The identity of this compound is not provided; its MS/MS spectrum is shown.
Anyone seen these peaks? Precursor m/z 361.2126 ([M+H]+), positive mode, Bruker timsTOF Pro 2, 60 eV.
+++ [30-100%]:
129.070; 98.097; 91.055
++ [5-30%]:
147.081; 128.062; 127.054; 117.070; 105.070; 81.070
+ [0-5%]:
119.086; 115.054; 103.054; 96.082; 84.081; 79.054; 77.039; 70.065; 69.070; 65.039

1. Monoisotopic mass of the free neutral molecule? 360.2049
2. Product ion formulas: 147.081 C10H11O+, 129.070 C10H9+, 128.062 C10H8+, 98.097 C6H12N+, 91.055 C7H7+
3. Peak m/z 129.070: C10H9+
4. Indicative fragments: 91.055 = benzyl/tropylium
5. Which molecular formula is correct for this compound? C20H28N2O4
6. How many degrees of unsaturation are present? 8
7. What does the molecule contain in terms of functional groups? carboxylic acid, amide, benzene ring
8. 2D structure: CC(=O)N(CC(=O)O)C1CCCN(C(=O)CCCc2ccccc2)CC1
